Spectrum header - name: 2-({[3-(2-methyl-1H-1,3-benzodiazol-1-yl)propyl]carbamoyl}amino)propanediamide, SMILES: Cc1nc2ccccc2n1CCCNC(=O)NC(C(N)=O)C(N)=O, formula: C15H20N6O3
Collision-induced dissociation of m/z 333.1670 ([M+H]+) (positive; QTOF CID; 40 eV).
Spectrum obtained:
#1 84.045 2
#2 96.044 5
#3 113.071 5
#4 133.077 9
#5 139.014 21
#6 141.065 18
#7 156.078 8
#8 167.045 100
#9 216.113 42
#10 243.122 5
